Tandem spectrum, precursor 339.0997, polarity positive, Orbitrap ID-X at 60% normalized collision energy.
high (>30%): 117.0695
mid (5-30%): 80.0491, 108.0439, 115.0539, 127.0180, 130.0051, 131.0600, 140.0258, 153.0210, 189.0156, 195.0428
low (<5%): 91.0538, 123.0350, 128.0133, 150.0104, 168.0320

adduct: [M+H]+
formula: C18H15ClN4O
smiles: O=C(Nc1ccn(-c2ncccc2Cl)n1)C1CCc2ccccc21
